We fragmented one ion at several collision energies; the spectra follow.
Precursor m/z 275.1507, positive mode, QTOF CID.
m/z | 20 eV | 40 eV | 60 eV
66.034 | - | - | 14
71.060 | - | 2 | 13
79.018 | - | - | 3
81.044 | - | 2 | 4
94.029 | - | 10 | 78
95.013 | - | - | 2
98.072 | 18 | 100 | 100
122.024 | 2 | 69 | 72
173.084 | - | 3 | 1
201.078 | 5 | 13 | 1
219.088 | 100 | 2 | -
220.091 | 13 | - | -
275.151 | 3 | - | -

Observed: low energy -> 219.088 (C10H11N4O2+) base peak; high energy -> 98.072 (C4H8N3+) base peak.
Precursor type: [M+H]+. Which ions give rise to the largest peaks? 219.088 C10H11N4O2+; 201.078 C10H9N4O+; 122.024 C6H4NO2+; 98.072 C4H8N3+; 94.029 C5H4NO+; 66.034 C4H4N+. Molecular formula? C14H18N4O2. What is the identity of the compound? 6-(tert-butoxy)-N-(5-methyl-1H-imidazol-2-yl)pyridine-3-carboxamide. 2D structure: Cc1cnc(NC(=O)c2ccc(OC(C)(C)C)nc2)[nH]1.
